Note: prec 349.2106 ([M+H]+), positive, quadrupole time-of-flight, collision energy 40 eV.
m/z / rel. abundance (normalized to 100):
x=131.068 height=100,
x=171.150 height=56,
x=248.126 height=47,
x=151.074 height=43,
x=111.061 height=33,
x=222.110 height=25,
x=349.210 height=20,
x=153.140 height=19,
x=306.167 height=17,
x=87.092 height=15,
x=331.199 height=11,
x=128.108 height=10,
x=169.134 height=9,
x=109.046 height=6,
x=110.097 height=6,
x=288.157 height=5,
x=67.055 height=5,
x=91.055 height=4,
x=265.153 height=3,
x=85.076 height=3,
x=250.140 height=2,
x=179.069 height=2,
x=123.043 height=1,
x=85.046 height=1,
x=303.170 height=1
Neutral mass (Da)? 348.2025
Can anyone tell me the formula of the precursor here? C17H28F3N2O2+
What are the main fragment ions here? 248.126 C12H17F3NO+, 171.150 C9H19N2O+, 131.068 C7H9F2+
Give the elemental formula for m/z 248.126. C12H17F3NO+
m/z 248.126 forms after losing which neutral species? C5H11NO
What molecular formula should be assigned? C17H27F3N2O2
Count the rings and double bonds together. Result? 4
Structural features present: amide, alcohol, tertiary amine, piperazine, trifluoromethyl
SMILES: O=C(C1CCCCC1C(F)(F)F)N1CCN(C2CCCC2O)CC1
What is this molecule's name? 2-{4-[2-(trifluoromethyl)cyclohexanecarbonyl]piperazin-1-yl}cyclopentan-1-ol
